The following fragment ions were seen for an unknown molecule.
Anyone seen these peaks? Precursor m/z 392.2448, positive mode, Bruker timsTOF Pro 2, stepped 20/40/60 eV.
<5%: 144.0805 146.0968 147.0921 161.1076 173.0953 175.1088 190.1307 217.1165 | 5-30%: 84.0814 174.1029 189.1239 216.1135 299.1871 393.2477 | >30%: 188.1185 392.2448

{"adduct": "[M+H]+", "neutral_mass": "391.2372", "precursor_ion": "C23H30N5O+", "fragments": "299.1871 C17H23N4O+; 216.1135 C12H14N3O+; 188.1185 C11H14N3+; 174.1029 C10H12N3+; 84.0814 C5H10N+", "diagnostic_ions": "84.0814 = tetrahydropyridinium (piperidine type)", "formula": "C23H29N5O", "rdbe": "12", "groups": "amide; aniline nitrogen; benzene ring; pyridine; piperidine; pyrazole", "smiles": "c1(CC(=O)N2CCCC(Nc3ccccc3)C2)c(C)nc2c(c(C)nn2C)c1C", "name": "1-[3-(phenylamino)piperidin-1-yl]-2-{1,3,4,6-tetramethyl-1H-pyrazolo[3,4-b]pyridin-5-yl}ethan-1-one"}
